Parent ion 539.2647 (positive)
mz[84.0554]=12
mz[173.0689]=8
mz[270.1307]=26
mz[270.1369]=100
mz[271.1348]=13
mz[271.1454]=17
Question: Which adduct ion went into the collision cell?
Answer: [2M+H]+
Question: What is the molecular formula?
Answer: C14H15N5O
Question: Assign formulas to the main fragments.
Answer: 270.1369 C14H16N5O+; 84.0554 C3H6N3+
Question: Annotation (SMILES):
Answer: Cn1cnnc1C1CN(c2ccc(C#N)cc2)CCO1
Question: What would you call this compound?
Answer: 4-[2-(4-methyl-4H-1,2,4-triazol-3-yl)morpholin-4-yl]benzonitrile
Question: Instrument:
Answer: Bruker timsTOF Pro 2
Question: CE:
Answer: 40 eV
Question: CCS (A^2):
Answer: 215.1
